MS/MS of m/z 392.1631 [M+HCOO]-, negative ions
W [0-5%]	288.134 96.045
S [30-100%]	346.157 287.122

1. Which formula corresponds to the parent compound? C18H22FN3O3
2. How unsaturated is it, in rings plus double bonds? 9
3. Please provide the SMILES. COCc1cc(N2CCCC(O)(CC(N)=O)C2)c2cc(F)ccc2n1
4. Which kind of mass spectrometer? Bruker timsTOF Pro 2
5. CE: 20 eV
6. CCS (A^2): 192.8
